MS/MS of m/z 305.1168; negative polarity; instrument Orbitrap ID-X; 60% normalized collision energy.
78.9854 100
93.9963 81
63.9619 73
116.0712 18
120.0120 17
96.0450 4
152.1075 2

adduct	[M-H]-
formula	C12H22N2O5S
precursor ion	C12H21N2O5S-
rdbe	3
groups	carboxylic acid; amide; sulfonamide; piperidine
smiles	C1CC(C(=O)N(CCC)CC(=O)O)CCN1S(C)(=O)=O
